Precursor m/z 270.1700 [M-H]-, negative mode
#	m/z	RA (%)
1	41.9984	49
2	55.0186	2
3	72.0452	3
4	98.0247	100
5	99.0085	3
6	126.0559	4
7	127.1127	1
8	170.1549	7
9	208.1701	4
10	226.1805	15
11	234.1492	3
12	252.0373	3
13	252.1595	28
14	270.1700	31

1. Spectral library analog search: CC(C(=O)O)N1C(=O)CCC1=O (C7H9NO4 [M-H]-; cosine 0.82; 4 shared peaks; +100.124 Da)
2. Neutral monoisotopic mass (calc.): 271.1784
3. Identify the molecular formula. C14H25NO4
4. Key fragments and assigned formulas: 252.1595 C14H22NO3-, 226.1805 C13H24NO2-, 208.1701 C13H22NO-, 170.1549 C10H20NO-, 126.0559 C6H8NO2-, 99.0085 C4H3O3-, 98.0247 C4H4NO2-, 41.9984 CNO-
5. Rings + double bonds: 3
6. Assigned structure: CCCCCCCC(=O)C(C)NC(=O)CCC(=O)O
7. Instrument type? Orbitrap ID-X, MSn scans merged into one pseudo-MS2
8. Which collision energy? merged NCE 20/30/40/60
